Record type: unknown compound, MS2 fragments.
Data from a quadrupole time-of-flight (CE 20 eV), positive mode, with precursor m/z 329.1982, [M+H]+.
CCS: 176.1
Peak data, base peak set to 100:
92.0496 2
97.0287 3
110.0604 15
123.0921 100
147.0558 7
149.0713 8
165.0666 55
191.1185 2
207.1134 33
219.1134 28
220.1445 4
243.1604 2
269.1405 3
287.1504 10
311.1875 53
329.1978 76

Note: [M+H]+ assumed; M = 329.1982 - 1.0073 = 328.1909 Da.
Candidates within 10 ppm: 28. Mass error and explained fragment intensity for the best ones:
C15H25FN4O3 -0.4 ppm, 68%
C16H29N2O3P -2.0 ppm, 67%
C10H26ClFN8O +2.2 ppm, 55%
C18H24N4O2 +3.0 ppm, 99%
C15H28N4O2S -7.2 ppm, 68%
Highest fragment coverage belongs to C18H24N4O2, which deviates by +3.0 ppm and has RDBE 9.
Given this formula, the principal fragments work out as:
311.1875 C18H23N4O+, loss of water (H2O)
287.1504 C15H19N4O2+, loss of propene (C3H6)
219.1134 C12H15N2O2+, loss of C6H10N2
207.1134 C11H15N2O2+, loss of C7H10N2
165.0666 C8H9N2O2+, loss of C10H16N2
123.0921 C7H11N2+, loss of C11H14N2O2
110.0604 C6H8NO+, loss of C12H17N3O
Spectrum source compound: Cc1cccnc1N(C)C(=O)C1CCOC1c1ccnn1C(C)C, C18H24N4O2.
